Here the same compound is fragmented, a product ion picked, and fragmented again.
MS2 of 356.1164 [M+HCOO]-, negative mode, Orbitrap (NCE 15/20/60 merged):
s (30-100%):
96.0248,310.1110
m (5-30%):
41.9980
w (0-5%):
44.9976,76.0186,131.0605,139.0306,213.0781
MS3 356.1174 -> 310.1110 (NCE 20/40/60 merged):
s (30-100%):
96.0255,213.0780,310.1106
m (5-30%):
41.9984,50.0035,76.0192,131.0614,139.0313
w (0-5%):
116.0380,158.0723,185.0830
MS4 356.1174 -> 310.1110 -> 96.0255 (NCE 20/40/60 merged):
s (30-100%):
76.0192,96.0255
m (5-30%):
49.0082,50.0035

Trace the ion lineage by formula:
C17H15FN5O3- -(CH2O2)-> C16H13FN5O- -(C11H10N4O)-> C5H3FN-
Formula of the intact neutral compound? C16H14FN5O
Proposed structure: Cn1cc(-c2ncccc2CNC(=O)c2cncc(F)c2)cn1
